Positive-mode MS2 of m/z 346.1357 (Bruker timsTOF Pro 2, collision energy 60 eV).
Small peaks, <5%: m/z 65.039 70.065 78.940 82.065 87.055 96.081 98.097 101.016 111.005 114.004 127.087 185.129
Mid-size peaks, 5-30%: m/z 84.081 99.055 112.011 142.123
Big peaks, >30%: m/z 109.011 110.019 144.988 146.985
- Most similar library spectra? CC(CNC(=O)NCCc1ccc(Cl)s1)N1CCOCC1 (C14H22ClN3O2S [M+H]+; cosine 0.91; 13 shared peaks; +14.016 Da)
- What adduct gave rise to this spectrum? [M+H]+
- State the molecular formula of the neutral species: C15H24ClN3O2S
- Name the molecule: 3-[2-(5-chlorothiophen-2-yl)ethyl]-1-[2-(2,6-dimethylmorpholin-4-yl)ethyl]urea
- Tentative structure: CC1CN(CCNC(=O)NCCc2ccc(Cl)s2)CC(C)O1
